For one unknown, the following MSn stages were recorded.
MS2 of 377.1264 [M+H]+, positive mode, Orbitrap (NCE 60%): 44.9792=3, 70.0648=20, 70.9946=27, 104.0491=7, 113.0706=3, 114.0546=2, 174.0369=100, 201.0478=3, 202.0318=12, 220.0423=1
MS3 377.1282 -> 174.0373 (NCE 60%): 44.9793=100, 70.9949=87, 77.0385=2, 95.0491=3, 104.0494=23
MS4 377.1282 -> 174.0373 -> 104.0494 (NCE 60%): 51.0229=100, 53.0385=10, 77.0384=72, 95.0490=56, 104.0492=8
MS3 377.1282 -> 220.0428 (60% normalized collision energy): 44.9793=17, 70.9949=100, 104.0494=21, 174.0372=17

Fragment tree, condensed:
C17H21N4O4S+ -(C7H13N3O4)-> C10H8NS+
Formula: C17H20N4O4S
Smiles: s1cc(CC(=O)NC(CCCNC(N)=O)C(=O)O)nc1-c1ccccc1
